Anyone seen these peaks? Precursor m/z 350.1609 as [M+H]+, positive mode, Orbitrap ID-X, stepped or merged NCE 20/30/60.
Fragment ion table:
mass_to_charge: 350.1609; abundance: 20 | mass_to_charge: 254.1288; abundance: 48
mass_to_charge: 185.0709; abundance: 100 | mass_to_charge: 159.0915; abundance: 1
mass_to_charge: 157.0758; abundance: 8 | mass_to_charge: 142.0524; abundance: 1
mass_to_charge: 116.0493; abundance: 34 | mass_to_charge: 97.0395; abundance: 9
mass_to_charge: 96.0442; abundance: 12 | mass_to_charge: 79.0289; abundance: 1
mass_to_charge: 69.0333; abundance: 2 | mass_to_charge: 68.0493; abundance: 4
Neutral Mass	349.1539
Fragments	254.1288 C15H16N3O+; 185.0709 C11H9N2O+; 96.0442 C5H6NO+
Formula	C19H19N5O2
Rdbe	13
Groups	amide, benzene ring, pyrrolidine, pyrazole, pyrimidine
Smiles	Cn1nc(-c2ccccc2)cc1C(=O)N1CCC(Oc2ccncn2)C1
